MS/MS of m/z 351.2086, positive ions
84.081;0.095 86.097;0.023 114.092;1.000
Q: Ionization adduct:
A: [M+H]+
Q: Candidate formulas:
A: C16H28F2N2O4 (-1.1 ppm), C19H27FN2O3 (+2.1 ppm), C18H32ClFO3 (-3.1 ppm), C19H30ClF3 (+7.2 ppm); 34 CHNOPSFCl formulas within 10 ppm
Q: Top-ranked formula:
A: C19H27FN2O3
Q: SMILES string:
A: N1(CC)CCOCC1C(=O)N1CCC(O)(Cc2cccc(F)c2)CC1
Q: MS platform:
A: Bruker timsTOF Pro 2
Q: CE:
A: 40 eV
Q: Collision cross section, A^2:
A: 186.4
